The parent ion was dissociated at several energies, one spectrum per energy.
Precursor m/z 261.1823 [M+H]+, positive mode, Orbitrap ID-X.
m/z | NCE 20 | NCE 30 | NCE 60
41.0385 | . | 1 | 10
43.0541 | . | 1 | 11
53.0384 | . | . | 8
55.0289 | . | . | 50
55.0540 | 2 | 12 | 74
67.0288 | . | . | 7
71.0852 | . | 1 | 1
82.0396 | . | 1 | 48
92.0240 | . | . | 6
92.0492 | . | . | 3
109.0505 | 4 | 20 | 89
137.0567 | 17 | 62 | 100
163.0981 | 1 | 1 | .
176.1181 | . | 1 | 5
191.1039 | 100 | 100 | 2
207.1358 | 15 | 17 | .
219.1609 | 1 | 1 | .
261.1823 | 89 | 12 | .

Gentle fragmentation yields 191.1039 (C8H11N6+) as the main ion, while stronger fragmentation makes 137.0567 (C4H5N6+) the main ion.
1. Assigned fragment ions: 207.1358 C9H15N6+; 191.1039 C8H11N6+; 137.0567 C4H5N6+; 55.0540 C4H7+; 43.0541 C3H7+
2. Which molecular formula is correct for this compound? C13H20N6
3. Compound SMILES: CCC(CC)Nc1ncnc2c1nnn2CC1CC1
